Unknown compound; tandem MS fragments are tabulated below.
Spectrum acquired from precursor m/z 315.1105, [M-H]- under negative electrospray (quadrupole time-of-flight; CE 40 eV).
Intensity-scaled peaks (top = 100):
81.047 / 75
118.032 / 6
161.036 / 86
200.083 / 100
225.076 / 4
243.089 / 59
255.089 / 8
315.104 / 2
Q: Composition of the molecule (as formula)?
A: C15H16N4O4
Q: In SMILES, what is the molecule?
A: Cn1nccc1C(=O)Nc1ccc(C(=O)NCCC(=O)O)cc1
